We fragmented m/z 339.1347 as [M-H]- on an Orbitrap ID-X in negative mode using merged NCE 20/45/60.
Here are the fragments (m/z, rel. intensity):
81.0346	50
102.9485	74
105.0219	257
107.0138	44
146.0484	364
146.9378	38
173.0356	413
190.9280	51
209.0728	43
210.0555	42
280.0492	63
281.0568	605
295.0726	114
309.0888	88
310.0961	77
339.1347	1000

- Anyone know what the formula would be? C19H20N2O4
- Substructure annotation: amide; lactam; benzene ring
- Structure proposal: CCOc1ccc(C(=O)Nc2ccc3c(c2)CC(=O)N3)cc1OCC
